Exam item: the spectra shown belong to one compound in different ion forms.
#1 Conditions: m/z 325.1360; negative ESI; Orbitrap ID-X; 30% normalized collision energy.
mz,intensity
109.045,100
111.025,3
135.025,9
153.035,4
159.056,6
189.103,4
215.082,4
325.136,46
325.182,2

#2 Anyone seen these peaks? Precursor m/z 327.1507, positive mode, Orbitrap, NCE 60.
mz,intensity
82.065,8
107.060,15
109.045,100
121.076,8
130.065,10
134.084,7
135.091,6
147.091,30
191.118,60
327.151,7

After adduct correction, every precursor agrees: 326.1433 from 325.1360 as [M-H]-, 326.1434 from 327.1507 as [M+H]+.
Question: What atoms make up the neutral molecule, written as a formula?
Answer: C19H19FN2O2
Question: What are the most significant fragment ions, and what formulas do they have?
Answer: from the [M+H]+ precursor, 191.118 C11H15N2O+, 147.091 C9H11N2+, 130.065 C9H8N+, 109.045 C7H6F+, 107.060 C6H7N2+
Question: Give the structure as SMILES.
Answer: O=C(Cc1ccc(F)cc1)Nc1ccc(N2CCCCC2=O)cc1
